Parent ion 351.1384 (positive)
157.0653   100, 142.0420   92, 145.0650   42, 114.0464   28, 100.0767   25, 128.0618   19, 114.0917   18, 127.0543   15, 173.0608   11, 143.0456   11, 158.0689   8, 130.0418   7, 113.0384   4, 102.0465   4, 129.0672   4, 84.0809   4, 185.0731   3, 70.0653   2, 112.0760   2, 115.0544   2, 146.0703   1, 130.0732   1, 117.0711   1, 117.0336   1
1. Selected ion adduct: [M+H]+
2. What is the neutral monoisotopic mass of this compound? 350.1300
3. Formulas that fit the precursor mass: C15H27O5PS (-1.6 ppm), C17H22N2O4S (+3.1 ppm), C10H22F3N4O4P (-5.6 ppm); 80 CHNOPSFCl formulas within 10 ppm
4. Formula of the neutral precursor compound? C17H22N2O4S
5. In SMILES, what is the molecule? S(=O)(=O)(NCCN1CCOCC1)c1ccc2cc(OC)ccc2c1
6. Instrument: Bruker timsTOF Pro 2
7. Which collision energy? 60 eV
8. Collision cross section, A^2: 183.3
